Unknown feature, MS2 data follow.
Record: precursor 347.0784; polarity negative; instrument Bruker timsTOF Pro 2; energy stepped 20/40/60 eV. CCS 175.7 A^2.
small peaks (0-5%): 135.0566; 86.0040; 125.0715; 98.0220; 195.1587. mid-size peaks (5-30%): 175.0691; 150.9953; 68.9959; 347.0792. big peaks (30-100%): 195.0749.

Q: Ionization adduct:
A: [M-H]-
Q: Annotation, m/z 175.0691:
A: C7H9F2N2O-
Q: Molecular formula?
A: C15H16ClF3N2O2
Q: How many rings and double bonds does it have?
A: 7
Q: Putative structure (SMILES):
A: C1(C(=O)NCC(F)(F)F)CCCN1C(=O)Cc1cccc(Cl)c1
